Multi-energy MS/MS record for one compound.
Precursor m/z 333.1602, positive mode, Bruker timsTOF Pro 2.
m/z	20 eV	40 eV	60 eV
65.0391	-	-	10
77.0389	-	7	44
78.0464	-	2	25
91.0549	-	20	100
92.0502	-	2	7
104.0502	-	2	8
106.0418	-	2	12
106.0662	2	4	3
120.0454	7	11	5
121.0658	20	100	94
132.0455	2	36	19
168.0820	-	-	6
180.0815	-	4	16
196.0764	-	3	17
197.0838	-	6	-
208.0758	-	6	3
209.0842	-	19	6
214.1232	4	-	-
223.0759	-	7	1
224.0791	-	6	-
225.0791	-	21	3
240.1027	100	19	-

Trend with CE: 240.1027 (C15H14NO2+) dominant early, 91.0549 (C7H7+) dominant late.
adduct	[M+H]+
fragments	240.1027 C15H14NO2+; 225.0791 C14H11NO2+; 209.0842 C14H11NO+; 196.0764 C13H10NO+; 180.0815 C13H10N+; 132.0455 C8H6NO+; 121.0658 C8H9O+; 120.0454 C7H6NO+
formula	C21H20N2O2
smiles	O(C)c1cccc(CNc2ccccc2C(=O)Nc2ccccc2)c1
